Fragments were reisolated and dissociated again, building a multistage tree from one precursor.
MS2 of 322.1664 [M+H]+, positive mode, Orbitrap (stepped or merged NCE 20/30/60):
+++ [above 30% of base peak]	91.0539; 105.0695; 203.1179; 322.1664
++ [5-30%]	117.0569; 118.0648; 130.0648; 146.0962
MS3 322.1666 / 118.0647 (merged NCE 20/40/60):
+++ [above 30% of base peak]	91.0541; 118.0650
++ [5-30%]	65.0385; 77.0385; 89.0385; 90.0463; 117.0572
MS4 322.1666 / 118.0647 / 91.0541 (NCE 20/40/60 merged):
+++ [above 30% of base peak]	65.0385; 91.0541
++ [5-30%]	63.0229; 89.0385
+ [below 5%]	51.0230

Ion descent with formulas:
C18H20N5O+, minus C10H12N4O gives C8H8N+, minus CHN gives C7H7+
1. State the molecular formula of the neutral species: C18H19N5O
2. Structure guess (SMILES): CCC(Cc1ccccc1)=NNC(=O)Cn1nc2ccccc2n1
